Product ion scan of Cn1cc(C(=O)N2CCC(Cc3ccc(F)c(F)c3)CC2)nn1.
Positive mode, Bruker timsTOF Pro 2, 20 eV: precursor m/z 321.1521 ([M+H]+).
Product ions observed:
84.045 627 C4H6NO+
210.110 999 C12H14F2N+
248.089 29
250.105 20
265.152 107
276.120 23
293.147 434
321.153 176 C16H19F2N4O+
